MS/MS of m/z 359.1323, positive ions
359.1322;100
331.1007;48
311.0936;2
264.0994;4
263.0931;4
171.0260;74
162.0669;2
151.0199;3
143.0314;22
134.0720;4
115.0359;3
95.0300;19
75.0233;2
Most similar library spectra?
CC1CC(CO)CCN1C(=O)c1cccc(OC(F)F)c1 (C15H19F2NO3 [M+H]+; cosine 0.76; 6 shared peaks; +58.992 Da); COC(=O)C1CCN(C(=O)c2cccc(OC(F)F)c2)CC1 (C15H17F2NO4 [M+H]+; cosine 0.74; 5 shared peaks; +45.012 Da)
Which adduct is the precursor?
[M+H]+
What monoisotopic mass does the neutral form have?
358.1241
Give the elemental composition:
C18H16F2N4O2
From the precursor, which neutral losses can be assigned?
C2H4 (ethylene) to 331.1007
How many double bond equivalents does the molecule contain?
12
Anyone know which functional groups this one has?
amide, benzene ring, pyridine
Which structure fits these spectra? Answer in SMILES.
O=C(Nc1ccc2nnc(C3CCC3)n2c1)c1cccc(OC(F)F)c1
Identified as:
N-{3-cyclobutyl-[1,2,4]triazolo[4,3-a]pyridin-6-yl}-3-(difluoromethoxy)benzamide
Instrument:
Bruker timsTOF Pro 2
CE:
20/40/60 eV combined
CCS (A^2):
189.0
